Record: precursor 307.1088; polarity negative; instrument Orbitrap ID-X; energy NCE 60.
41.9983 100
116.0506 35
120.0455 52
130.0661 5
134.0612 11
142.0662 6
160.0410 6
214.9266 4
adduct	[M-H]-
candidate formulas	C18H16N2O3 (-0.1 ppm), C10H17F5N2O3 (+0.5 ppm), C11H21F4O3P (-1.2 ppm), C12H21ClF4O2 (-1.8 ppm); 23 CHNOPSFCl formulas within 5 ppm
formula	C18H16N2O3
fragments	120.0455 C7H6NO-; 116.0506 C8H6N-; 41.9983 CNO-
diagnostic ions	41.9983 = cyanate
groups	carboxylic acid, amide, benzene ring, indole
smiles	c1cccc2c(CC(NC(=O)c3ccccc3)C(=O)O)c[nH]c12
name	N-benzoyltryptophan
